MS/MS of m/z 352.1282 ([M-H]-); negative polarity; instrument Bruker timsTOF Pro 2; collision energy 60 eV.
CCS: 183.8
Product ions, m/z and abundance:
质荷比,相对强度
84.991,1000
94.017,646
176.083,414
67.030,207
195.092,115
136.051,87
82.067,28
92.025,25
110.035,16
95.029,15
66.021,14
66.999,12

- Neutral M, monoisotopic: 353.1351
- Formula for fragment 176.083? C9H10N3O-
- Which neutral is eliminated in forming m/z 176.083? C8H7F3O
- Formula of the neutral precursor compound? C17H18F3N3O2
- Anyone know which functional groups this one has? amide; benzene ring; pyrrolidine; pyrazole; trifluoromethyl
- Structure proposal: CC1(Cc2ccc(OC(F)(F)F)cc2)CCCN1C(=O)c1cn[nH]c1
